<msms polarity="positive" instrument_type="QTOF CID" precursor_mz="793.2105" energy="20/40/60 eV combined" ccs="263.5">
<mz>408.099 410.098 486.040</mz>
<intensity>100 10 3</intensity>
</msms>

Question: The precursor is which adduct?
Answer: [2M+Na]+
Question: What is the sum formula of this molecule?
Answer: C19H19N3O4S
Question: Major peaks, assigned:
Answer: 408.099 C19H19N3NaO4S+
